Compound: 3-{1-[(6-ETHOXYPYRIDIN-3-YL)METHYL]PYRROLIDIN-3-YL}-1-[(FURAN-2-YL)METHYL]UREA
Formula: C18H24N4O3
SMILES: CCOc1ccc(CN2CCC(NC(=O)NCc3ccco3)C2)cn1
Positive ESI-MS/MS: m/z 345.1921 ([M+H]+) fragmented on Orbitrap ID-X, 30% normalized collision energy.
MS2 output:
{"mz": [136.0755,108.0441,222.1603,345.1925,138.0910], "int": [100,24,11,2,2]}
